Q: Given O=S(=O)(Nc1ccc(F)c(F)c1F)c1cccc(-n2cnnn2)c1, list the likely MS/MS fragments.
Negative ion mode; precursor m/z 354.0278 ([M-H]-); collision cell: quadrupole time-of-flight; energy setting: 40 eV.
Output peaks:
# Big peaks (>30%)
116.038
# Mid-size peaks (5-30%)
146.022; 125.008
# Small peaks (<5%)
241.045; 222.047; 202.041; 145.014; 115.030
